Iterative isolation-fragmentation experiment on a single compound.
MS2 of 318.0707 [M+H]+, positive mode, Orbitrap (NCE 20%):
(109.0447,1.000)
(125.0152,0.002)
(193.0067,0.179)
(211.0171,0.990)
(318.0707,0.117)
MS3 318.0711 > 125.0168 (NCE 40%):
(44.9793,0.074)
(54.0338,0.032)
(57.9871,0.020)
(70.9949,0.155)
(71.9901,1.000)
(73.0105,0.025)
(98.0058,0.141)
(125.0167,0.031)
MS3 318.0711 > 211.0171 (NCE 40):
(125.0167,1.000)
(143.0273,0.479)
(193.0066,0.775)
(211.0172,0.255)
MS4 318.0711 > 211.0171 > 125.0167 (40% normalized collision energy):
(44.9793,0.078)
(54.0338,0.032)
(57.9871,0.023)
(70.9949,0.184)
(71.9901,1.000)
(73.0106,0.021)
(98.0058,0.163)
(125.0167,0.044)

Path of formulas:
C15H13FN3O2S+ -(C10H8FNO2)-> C5H5N2S+
Question: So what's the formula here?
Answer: C15H12FN3O2S
Question: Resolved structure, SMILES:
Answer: c1nc2sc(C)cn2c(=O)c1C(=O)NCc1ccc(F)cc1
